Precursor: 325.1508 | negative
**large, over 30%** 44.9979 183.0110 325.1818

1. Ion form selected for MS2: [M+HCOO]-
2. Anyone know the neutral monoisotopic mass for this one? 280.1522
3. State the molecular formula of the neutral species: C12H24O7
4. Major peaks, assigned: 44.9979 CHO2-
5. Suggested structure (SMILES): CCC(O)CCCOC1OC(CO)C(O)C(O)C1O
6. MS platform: Orbitrap ID-X
7. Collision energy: stepped or merged NCE 20/30/60
